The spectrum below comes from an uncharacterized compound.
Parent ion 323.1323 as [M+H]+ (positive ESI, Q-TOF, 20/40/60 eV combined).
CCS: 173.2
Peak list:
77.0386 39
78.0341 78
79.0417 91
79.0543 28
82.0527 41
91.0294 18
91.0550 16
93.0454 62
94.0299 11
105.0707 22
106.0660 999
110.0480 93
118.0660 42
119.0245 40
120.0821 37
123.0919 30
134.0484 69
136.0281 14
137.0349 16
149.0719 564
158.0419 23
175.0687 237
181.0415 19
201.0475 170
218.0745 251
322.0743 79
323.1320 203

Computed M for [M+H]+: 323.1323 - 1.0073 = 322.1250
Formula: C15H16F2N4O2, +2.8 ppm, RDBE 9 (one of 50 candidates at 10 ppm).
Main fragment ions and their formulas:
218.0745 C8H10F2N3O2+, loss of C7H7N
201.0475 C8H7F2N2O2+, loss of C7H10N2
175.0687 C7H9F2N2O+, loss of C8H8N2O
110.0480 C5H6N2O+, loss of C10H11F2N2O
78.0341 C5H4N+, loss of C10H13F2N3O2
The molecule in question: 3-[6-(2,2-difluoroethoxy)pyridin-2-yl]-1-[1-(pyridin-3-yl)ethyl]urea (C15H16F2N4O2), SMILES CC(NC(=O)Nc1cccc(OCC(F)F)n1)c1cccnc1.
